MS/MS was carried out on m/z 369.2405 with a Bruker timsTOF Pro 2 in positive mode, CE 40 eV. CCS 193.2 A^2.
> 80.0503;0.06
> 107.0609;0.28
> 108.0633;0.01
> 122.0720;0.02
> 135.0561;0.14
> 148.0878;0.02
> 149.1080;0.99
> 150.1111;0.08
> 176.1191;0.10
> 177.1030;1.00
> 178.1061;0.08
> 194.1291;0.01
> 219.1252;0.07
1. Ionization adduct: [M+H]+
2. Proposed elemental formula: C20H28N6O
3. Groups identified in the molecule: amide; piperidine; pyrazole
4. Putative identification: 5-cyclopropyl-N-[1-(6-methylpyridazin-3-yl)piperidin-3-yl]-1-propyl-1H-pyrazole-4-carboxamide
5. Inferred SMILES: C1(NC(=O)c2cnn(CCC)c2C2CC2)CCCN(c2ccc(C)nn2)C1
